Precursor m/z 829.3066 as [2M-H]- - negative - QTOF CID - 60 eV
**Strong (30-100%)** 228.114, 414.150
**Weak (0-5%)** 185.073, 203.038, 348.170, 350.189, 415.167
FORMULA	C21H25N3O4S
SMILES	O=C(c1cc2ccccc2[nH]1)N1CCN(C(=O)C2CC23CCS(=O)(=O)CC3)CC1
